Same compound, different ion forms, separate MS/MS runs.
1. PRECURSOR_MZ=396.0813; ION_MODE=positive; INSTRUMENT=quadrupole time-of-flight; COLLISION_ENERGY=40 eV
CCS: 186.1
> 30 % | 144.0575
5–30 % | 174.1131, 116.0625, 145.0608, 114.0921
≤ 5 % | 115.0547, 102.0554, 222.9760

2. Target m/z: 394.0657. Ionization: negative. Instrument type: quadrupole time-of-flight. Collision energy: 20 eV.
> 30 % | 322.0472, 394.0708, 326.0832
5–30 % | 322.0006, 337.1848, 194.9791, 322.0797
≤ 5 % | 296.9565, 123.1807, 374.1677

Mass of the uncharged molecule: 395.0740 from 396.0813 as [M+H]+; 395.0730 from 394.0657 as [M-H]-.
Identify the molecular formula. C18H22BrNO4
Assign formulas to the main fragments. from the [M-H]- precursor, 322.0797 C16H21BrNO-, 322.0472 C15H17BrNO2-
Give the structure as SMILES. O=C(O)CCN(C(=O)C1CC1c1cccc(Br)c1)C1CCOCC1
